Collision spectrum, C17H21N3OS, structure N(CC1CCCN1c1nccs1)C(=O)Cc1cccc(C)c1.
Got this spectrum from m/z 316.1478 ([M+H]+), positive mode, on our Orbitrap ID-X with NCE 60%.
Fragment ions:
67.054 98
84.080 41
86.006 41
101.016 29
105.070 603
113.016 916
124.034 25
125.016 21
139.032 290
167.064 999
184.090 55
